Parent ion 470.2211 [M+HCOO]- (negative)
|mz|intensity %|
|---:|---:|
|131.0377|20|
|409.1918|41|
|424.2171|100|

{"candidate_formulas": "C23H28FN5O2 (+0.5 ppm), C23H36FNOS2 (+1.6 ppm), C18H28F5N5O (+3.5 ppm), C26H35NS2 (+4.2 ppm); 39 CHNOPSFCl formulas within 5 ppm", "formula": "C23H28FN5O2", "rdbe": "12", "smiles": "CCc1ncnc(N(C)CC2CCN(C(=O)c3[nH]c4ccccc4c3OC)CC2)c1F", "instrument": "Orbitrap ID-X, MSn scans merged into one pseudo-MS2", "collision_energy": "stepped or merged NCE 15/20/40/60"}
